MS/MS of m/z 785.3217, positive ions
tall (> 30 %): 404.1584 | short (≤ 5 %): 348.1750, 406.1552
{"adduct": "[2M+Na]+", "formula": "C19H22F3N3O2", "instrument": "Bruker timsTOF Pro 2", "collision_energy": "60 eV", "ccs": "285.1"}
